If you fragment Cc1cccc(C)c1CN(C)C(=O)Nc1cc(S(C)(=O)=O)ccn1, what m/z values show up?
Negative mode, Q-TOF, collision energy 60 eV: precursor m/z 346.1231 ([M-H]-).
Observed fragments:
78.0339 [0.584],
78.9871 [0.484],
91.0300 [0.195],
92.0381 [0.905],
92.0584 [0.331],
107.0638 [0.649],
119.0253 [0.308],
130.0672 [0.305],
133.0295 [0.192],
133.0410 [0.425],
156.0003 [0.351],
171.0216 [1.000],
182.9845 [0.337],
209.1060 [0.903],
210.1373 [0.127]
